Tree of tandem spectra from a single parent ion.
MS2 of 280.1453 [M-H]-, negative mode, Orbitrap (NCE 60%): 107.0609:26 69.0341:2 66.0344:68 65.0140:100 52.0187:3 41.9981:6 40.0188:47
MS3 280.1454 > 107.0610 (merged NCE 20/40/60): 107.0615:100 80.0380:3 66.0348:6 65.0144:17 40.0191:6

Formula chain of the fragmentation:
C17H18N3O- -(C11H11NO)-> C6H7N2-
formula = C17H19N3O
smiles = C1CC1c1cc(C(=O)NC(c2ccccc2)C2CC2)n[nH]1
